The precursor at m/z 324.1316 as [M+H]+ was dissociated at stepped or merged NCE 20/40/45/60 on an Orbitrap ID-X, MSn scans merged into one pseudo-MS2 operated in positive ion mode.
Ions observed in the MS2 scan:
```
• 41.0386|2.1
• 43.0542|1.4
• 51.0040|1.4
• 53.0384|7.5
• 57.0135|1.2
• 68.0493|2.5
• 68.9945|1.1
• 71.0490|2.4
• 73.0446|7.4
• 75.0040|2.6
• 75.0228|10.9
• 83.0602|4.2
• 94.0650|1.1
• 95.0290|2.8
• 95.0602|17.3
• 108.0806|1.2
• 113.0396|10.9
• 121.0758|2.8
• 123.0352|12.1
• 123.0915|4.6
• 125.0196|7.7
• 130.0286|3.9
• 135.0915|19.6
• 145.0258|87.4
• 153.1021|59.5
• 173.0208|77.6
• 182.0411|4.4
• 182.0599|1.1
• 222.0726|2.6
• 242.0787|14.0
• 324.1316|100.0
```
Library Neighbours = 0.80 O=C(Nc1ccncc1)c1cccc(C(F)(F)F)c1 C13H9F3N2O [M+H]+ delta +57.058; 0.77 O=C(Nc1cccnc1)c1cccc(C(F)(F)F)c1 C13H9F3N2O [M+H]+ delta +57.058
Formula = C16H16F3N3O
Rdbe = 9
Groups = amide; benzene ring; pyrazole; trifluoromethyl
Smiles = Cc1cnn(CC2CN(C(=O)c3ccccc3C(F)(F)F)C2)c1
